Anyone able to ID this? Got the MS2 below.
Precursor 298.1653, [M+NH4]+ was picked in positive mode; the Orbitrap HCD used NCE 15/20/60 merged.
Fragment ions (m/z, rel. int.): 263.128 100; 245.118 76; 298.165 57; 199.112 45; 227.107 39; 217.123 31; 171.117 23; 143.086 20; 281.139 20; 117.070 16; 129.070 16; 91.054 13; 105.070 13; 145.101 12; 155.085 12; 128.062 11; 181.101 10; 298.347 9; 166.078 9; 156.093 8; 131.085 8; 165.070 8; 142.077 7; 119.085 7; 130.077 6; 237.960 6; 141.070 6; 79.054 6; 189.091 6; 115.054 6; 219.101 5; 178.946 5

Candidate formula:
C15H20O5
Connectivity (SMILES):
C=C1C(=O)OC2C1C(O)CC1(C)C(O)CCC(C=O)C21
Which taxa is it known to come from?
Centaurea zuccariniana
